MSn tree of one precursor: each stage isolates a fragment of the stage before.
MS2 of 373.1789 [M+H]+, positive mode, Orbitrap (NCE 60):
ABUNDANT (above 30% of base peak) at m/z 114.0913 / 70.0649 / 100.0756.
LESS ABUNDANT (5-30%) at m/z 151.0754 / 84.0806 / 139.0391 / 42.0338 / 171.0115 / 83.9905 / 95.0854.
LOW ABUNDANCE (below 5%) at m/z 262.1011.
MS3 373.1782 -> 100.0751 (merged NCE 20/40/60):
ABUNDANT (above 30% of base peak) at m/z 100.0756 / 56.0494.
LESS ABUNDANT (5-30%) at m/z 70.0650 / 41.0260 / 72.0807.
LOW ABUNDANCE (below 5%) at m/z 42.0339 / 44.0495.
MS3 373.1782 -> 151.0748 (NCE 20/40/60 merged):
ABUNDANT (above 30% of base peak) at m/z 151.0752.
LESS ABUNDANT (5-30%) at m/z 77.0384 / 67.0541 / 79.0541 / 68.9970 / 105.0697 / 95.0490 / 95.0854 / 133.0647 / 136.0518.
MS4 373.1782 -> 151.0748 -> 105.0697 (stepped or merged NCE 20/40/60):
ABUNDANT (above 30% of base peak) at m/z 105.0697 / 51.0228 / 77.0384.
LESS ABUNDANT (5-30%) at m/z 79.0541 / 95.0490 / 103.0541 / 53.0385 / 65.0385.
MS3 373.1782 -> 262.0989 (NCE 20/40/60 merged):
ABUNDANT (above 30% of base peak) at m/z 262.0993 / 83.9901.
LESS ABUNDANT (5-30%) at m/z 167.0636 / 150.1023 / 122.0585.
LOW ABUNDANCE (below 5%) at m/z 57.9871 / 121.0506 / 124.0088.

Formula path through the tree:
C17H29N2O5S+ -(C12H19NO4S)-> C5H10NO+
C17H29N2O5S+ -(C8H18N2O3S)-> C9H11O2+ -(CH2O2)-> C8H9+
FORMULA: C17H28N2O5S
NAME: 2,5-diethoxy-4-methyl-N-[2-(4-morpholinyl)ethyl]benzenesulfonamide
SMILES: C(C)Oc1cc(S(=O)(=O)NCCN2CCOCC2)c(OCC)cc1C
